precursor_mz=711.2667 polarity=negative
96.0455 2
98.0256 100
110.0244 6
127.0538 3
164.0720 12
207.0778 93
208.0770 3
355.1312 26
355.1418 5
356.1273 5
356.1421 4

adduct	[2M-H]-
formula	C19H20N2O5
fragments	355.1312 C19H19N2O5-; 207.0778 C10H11N2O3-; 164.0720 C9H10NO2-; 110.0244 C5H4NO2-; 98.0256 C4H4NO2-
smiles	O=C(O)CC(NC(=O)C1CC(=O)N(Cc2ccco2)C1)c1ccccc1
instrument	Bruker timsTOF Pro 2
collision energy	60 eV
ccs	253.8
